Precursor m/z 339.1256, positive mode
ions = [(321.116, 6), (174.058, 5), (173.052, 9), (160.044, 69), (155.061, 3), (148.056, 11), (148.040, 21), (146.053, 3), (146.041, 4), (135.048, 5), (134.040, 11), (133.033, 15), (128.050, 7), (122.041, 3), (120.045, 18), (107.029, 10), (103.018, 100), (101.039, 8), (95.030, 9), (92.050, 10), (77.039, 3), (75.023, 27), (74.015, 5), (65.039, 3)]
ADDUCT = [M+H]+
CANDIDATE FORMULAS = C18H15FN4O2 (+1.2 ppm), C21H14N4O (+4.6 ppm), C14H24Cl2N2O3 (+5.7 ppm); 72 CHNOPSFCl formulas within 10 ppm
FORMULA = C18H15FN4O2
FRAGMENTS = 160.044 C9H5FN2+; 148.040 C8H6NO2+; 120.045 C7H6NO+; 103.018 C7H3O+; 75.023 C6H3+
DIAGNOSTIC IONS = 77.039 = phenyl
SMILES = Cc1cc(NC(=O)c2ccc(C(N)=O)cc2)nn1-c1cccc(F)c1
INSTRUMENT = Bruker timsTOF Pro 2
COLLISION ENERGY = 60 eV
CCS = 187.0
